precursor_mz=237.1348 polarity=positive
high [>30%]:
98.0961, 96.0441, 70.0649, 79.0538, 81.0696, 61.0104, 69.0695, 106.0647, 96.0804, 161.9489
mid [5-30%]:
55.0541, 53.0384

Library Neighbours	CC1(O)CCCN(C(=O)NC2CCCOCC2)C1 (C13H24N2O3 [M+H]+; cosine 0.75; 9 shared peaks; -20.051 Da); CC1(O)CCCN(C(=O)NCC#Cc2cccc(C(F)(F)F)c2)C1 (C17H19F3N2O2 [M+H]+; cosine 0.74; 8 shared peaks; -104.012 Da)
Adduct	[M+H-H2O]+
Neutral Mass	254.1379
Formula	C11H18N4O3
Fragments	98.0961 C6H12N+; 96.0441 C5H6NO+; 81.0696 C6H9+; 79.0538 C6H7+; 70.0649 C4H8N+
Smiles	C1CCN(C(=O)NCc2noc(C)n2)CC1(C)O
Instrument	Orbitrap ID-X
Collision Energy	NCE 60
